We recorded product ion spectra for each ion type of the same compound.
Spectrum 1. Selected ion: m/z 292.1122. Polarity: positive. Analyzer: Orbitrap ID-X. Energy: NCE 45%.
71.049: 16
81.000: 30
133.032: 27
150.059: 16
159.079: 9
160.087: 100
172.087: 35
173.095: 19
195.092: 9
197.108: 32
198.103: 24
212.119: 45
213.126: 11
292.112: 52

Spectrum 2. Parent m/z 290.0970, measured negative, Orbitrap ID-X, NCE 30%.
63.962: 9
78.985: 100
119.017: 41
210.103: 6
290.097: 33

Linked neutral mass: 291.1049 from 292.1122 as [M+H]+; 291.1043 from 290.0970 as [M-H]-
Formula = C14H17N3O2S
Fragments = from the [M-H]- precursor, 210.103 C13H12N3-; 119.017 C4H7O2S-; 78.985 CH3O2S-; 63.962 O2S-
Smiles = C1(CNc2ncnc3ccc(C)cc23)(S(C)(=O)=O)CC1
